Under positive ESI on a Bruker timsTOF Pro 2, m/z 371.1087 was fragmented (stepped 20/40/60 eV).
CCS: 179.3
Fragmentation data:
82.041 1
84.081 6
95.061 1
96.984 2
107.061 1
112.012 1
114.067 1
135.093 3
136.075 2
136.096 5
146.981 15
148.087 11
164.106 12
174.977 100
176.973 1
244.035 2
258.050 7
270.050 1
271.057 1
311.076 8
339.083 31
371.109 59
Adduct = [M+H]+
Precursor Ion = C16H18ClF2N4O2+
Fragments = 339.083 C15H14ClF2N4O+; 174.977 C7H2ClF2O+; 146.981 C6H2ClF2+
Neutral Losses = CH4O (methanol) to 339.083
Formula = C16H17ClF2N4O2
Smiles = COCc1n[nH]c(C2CCCCN2C(=O)c2cc(F)c(F)cc2Cl)n1
